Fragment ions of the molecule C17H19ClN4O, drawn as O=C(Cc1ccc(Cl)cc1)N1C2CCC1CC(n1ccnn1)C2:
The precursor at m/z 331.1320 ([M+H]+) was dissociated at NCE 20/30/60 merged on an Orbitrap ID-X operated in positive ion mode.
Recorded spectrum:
55.0540,2(C4H7+) 67.0539,11(C5H7+) 68.0491,13(C4H6N+) 82.0648,3(C5H8N+) 91.0539,3(C7H7+) 93.0695,6(C7H9+) 110.0960,100(C7H12N+) 125.0149,9(C7H6Cl+) 262.0995,35(C15H17ClNO+) 331.1324,15(C17H20ClN4O+)
